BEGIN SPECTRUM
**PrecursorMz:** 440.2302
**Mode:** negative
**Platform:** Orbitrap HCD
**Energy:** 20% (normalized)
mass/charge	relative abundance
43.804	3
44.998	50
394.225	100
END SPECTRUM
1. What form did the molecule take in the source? [M+HCOO]-
2. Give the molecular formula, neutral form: C22H29N5O2
3. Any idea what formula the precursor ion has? C23H30N5O4-
4. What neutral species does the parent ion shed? CH2O2 (formic acid from the adduct) to 394.225
5. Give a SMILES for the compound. COc1cccc(NC(=O)CCC2CCN(c3cc(NC4CC4)ncn3)CC2)c1
